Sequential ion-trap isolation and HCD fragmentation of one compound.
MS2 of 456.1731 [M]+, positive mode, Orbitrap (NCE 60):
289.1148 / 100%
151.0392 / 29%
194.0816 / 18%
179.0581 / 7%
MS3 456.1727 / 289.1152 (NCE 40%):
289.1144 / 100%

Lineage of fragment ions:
C28H27NO3P+, minus C8H9NO3 gives C20H18P+
1. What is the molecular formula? C28H27NO3P+
2. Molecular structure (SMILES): COc1cc(C(=O)NCC[P+](c2ccccc2)(c2ccccc2)c2ccccc2)ccc1O
